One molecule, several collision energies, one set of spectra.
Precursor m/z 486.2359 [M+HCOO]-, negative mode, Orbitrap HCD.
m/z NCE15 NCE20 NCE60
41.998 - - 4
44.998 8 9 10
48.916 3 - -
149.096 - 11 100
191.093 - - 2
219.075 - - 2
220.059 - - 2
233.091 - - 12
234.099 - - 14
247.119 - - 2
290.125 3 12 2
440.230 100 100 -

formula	C23H31N5O4
smiles	Cc1ccc(C(C)C)c(OCC(O)Cn2c(N3CCCC3)nc3c2c(=O)[nH]c(=O)n3C)c1
